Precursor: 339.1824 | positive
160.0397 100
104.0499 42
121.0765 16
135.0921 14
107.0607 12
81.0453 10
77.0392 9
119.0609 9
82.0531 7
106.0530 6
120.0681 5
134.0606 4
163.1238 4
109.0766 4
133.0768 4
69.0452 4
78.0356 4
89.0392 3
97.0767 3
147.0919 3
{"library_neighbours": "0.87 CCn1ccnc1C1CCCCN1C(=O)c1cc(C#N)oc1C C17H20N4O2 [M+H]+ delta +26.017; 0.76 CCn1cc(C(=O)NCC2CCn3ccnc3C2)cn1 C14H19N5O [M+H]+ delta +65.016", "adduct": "[M+H]+", "formula": "C19H22N4O2", "fragments": "160.0397 C9H6NO2+; 121.0765 C7H9N2+; 104.0499 C7H6N+", "smiles": "o1c(C(=O)N2CCCCC2c2nccn2CC)cc2nc(C)ccc12", "instrument": "Bruker timsTOF Pro 2", "collision_energy": "60 eV", "ccs": "185.7"}
